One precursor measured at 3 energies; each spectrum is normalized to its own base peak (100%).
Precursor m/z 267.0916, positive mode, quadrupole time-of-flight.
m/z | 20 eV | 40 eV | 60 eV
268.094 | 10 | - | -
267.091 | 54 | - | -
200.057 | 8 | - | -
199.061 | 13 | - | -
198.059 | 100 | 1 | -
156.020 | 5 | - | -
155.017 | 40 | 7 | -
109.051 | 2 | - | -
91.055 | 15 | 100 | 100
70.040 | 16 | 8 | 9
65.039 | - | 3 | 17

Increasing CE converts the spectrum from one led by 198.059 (C9H12NO2S+) to one led by 91.055 (C7H7+).
Q: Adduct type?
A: [M+H]+
Q: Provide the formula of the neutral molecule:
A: C11H14N4O2S
Q: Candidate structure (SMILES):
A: Cc1ccc(S(=O)(=O)NCCn2cncn2)cc1
